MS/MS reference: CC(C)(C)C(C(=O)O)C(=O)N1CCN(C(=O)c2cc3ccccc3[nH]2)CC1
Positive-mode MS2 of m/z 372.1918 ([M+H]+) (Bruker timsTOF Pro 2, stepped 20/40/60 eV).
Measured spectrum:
144.0449 999 C9H6NO+
230.1290 217 C13H16N3O+
116.0499 156 C8H6N+
354.1815 156 C20H24N3O3+
113.0714 145 C5H9N2O+
211.1444 144 C11H19N2O2+
155.0820 118 C7H11N2O2+
89.0391 116
87.0923 109 C4H11N2+
298.1189 70 C16H16N3O3+
372.1921 44 C20H26N3O4+
316.1299 33 C16H18N3O4+
199.0716 23 C8H11N2O4+
Ion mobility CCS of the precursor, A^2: 193.4
